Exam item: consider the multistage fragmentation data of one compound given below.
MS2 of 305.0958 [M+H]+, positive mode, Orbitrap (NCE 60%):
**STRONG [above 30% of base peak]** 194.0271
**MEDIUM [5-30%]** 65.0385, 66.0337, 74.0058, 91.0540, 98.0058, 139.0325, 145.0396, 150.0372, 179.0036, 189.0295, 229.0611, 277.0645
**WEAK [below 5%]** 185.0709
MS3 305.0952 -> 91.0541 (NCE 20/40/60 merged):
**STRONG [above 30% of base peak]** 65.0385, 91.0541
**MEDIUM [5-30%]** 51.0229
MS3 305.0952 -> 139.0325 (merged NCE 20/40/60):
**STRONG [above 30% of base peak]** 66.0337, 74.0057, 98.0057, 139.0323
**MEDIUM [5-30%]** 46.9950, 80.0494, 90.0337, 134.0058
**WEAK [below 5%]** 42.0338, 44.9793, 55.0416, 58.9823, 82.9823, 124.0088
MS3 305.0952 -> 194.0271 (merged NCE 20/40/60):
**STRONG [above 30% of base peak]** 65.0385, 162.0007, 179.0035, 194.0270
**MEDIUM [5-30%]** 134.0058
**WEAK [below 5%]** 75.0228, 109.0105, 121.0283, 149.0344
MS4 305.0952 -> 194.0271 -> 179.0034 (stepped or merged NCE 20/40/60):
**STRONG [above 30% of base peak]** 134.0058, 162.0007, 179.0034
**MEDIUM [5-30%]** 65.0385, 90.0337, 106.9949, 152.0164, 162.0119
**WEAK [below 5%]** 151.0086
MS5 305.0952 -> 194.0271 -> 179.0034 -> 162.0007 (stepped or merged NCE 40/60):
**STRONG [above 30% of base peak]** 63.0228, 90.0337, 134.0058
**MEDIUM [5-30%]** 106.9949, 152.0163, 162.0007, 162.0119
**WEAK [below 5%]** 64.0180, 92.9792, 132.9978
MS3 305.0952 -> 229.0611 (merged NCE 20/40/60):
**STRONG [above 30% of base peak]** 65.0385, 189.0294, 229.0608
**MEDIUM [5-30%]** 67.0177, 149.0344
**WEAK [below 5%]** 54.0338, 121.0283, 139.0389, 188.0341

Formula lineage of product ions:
C15H17N2O3S+ -(C8H10N2O3S)-> C7H7+
C15H17N2O3S+ -(C9H10O3)-> C6H7N2S+
C15H17N2O3S+ -(C3H8S)-> C12H9N2O3+
Anyone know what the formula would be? C15H16N2O3S
Assigned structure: CCOC(=O)c1ccc(Oc2cc(C)nc(SC)n2)cc1
